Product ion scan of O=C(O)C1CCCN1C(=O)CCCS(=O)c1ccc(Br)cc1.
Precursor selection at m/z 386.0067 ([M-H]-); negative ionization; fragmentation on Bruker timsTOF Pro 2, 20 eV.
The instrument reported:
114.056 84 C5H8NO2-
182.081 50 C9H12NO3-
182.086 22
202.919 16 C6H4BrOS-
202.925 11
386.010 100 C15H17BrNO4S-
